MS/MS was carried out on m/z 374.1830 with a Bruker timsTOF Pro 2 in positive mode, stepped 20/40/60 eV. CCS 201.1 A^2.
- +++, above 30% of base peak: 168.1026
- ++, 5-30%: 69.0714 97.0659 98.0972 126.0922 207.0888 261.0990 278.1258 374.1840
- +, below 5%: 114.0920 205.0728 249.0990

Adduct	[M+H]+
Formula	C18H23N5O4
Smiles	N(C(=O)CCNC(=O)C1CCCC1)c1cnc2c(c1)c(=O)n(C)c(=O)n2C
